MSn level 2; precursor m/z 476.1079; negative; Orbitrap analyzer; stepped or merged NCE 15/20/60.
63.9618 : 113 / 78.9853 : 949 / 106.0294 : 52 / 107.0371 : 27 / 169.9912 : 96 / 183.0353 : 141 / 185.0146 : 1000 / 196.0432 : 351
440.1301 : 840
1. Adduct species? [M+Cl]-
2. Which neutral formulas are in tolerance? C13H25F5N5O2PS (-0.4 ppm), C19H27N3O5S2 (-1.6 ppm), C19H25ClFN5O2S (-3.7 ppm); 112 CHNOPSFCl formulas within 5 ppm
3. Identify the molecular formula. C19H27N3O5S2
4. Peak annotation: 440.1301 C19H26N3O5S2-; 196.0432 C9H10NO2S-; 78.9853 CH3O2S-
5. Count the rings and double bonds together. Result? 8
6. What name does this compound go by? Dofetilide
7. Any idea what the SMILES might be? CN(CCOc1ccc(NS(C)(=O)=O)cc1)CCc1ccc(NS(C)(=O)=O)cc1
